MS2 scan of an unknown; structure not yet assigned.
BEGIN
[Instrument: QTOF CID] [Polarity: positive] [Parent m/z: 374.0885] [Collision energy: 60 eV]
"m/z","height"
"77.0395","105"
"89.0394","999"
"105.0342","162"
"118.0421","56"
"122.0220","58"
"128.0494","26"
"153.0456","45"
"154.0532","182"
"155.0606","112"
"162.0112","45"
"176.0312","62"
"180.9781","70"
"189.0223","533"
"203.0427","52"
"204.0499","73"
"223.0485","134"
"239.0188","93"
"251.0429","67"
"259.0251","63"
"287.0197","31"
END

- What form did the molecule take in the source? [M+H]+
- Which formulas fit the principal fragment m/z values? 287.0197 C12H7ClF3N2O+; 259.0251 C11H7ClF3N2+; 251.0429 C12H6F3N2O+; 239.0188 C11H6ClF2N2+; 223.0485 C11H6F3N2+; 180.9781 C5HClF3N2+; 155.0606 C10H7N2+
- Give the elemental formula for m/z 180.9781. C5HClF3N2+
- What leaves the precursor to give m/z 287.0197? C4H9NO
- Formula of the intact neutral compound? C16H15ClF3N3O2
- Double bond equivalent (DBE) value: 9
- Candidate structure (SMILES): O=C(NC1(CO)CC1)c1ccc(Cn2cc(Cl)c(C(F)(F)F)n2)cc1
